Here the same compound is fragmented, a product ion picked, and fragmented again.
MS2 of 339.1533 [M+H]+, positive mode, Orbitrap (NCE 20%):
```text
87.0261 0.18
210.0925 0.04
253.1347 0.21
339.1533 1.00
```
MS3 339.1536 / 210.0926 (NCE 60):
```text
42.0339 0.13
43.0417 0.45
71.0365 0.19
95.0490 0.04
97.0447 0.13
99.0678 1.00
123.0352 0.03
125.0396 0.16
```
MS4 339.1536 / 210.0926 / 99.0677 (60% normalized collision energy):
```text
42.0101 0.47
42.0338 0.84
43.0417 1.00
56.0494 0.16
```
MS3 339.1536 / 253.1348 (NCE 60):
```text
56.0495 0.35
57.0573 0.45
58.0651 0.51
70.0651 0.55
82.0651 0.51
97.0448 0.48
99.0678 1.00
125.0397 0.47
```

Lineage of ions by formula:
C17H24FN2O2S+, minus C6H11NS gives C11H13FNO2+, minus C6H4FO gives C5H9NO+
C17H24FN2O2S+, minus C4H6S gives C13H18FN2O2+
formula	C17H23FN2O2S
smiles	O=C(COc1ccccc1F)N1CCCN(C2CCSC2)CC1
